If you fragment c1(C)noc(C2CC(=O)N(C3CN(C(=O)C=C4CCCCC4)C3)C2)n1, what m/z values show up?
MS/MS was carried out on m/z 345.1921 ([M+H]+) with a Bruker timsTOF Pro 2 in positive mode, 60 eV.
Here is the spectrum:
strong (>30%): 140.071 95.086 [C7H11+] 123.081 [C8H11O+] 94.066 [C6H8N+] 122.061 [C7H8NO+] 79.055 [C6H7+] 82.066 [C5H8N+]
medium (5-30%): 81.034 [C5H5O+] 93.070 [C7H9+] 77.039 [C6H5+] 105.070 [C8H9+] 81.070 [C6H9+] 110.060 [C6H8NO+] 96.045 [C5H6NO+] 83.024 [C3H3N2O+] 123.057 [C6H7N2O+]
Ion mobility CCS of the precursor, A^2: 187.4
